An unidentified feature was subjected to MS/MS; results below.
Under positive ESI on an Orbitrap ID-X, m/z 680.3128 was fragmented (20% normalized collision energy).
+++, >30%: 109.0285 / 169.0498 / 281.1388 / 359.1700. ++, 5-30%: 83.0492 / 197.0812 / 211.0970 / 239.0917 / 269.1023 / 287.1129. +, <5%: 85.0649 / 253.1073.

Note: [M+NH4]+ assumed; M = 680.3128 - 18.0338 = 662.2790 Da.
Candidates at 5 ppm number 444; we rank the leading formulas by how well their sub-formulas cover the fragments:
C32H40F6N2O6 -0.1 ppm, 100%
C25H43N8O11P +0.1 ppm, 100%
C26H43ClN8O10 -0.1 ppm, 100%
C33H49Cl2FO8 +0.2 ppm, 100%
C30H46O16 +0.6 ppm, 100%
Tied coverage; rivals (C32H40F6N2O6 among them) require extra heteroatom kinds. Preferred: C30H46O16, +0.6 ppm, RDBE 8.
Going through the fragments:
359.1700 C17H27O8+, loss of C13H23NO8
287.1129 C13H19O7+, loss of C17H31NO9
281.1388 C15H21O5+, loss of C15H29NO11
169.0498 C8H9O4+, loss of C22H41NO12
109.0285 C6H5O2+, loss of C24H45NO14
What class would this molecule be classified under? Saccharolipids
Our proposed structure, CC=C(C)C(=O)OC1C(OC2(COC(=O)CC(C)C)OC(COC(=O)C(C)C)C(OC(C)=O)C2O)OC(COC(C)=O)C(O)C1O, matches the formula C30H46O16.
